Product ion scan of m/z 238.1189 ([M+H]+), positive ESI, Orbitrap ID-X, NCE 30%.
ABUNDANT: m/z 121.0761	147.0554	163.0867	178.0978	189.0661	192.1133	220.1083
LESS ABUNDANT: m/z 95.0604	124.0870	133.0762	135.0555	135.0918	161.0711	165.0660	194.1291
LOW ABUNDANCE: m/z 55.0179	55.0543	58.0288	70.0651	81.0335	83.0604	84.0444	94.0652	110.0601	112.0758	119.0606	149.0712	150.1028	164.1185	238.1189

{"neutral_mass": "237.1113", "formula": "C11H15N3O3", "groups": "carboxylic acid, lactam, pyrazole", "smiles": "CN1C(=O)CCC(C(=O)O)C1c1cnn(C)c1"}
